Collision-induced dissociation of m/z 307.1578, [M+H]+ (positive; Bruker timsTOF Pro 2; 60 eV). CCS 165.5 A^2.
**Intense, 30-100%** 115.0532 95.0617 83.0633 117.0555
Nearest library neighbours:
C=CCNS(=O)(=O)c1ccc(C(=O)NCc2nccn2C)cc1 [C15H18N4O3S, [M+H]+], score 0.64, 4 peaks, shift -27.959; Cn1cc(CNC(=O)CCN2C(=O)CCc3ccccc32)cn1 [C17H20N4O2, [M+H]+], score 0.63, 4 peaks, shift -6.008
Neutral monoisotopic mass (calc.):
306.1492
Formula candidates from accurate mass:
C16H23N2O2P (+2.6 ppm), C15H19FN4O2 (+4.3 ppm), C20H19FN2 (-8.8 ppm); 28 CHNOPSFCl formulas within 10 ppm
Determine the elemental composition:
C15H19FN4O2
What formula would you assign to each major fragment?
115.0532 C9H7+
What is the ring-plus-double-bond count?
8
Structure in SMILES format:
CC(O)C(NC(=O)NCc1cnn(C)c1)c1ccccc1F
